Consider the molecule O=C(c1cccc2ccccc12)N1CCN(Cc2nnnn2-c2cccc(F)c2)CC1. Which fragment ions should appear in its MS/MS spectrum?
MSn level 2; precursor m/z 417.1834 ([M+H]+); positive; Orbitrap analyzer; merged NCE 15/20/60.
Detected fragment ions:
417.1792:3 253.1333:98 155.0488:100 145.0644:11
